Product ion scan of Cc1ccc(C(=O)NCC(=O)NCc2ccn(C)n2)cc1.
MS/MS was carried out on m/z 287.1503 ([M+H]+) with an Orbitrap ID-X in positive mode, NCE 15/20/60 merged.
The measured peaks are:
91.0539	20
95.0602	79
109.0645	11
112.0869	100
119.0490	55
119.0596	8
148.0758	2
176.0708	11
269.1402	7
287.1506	7
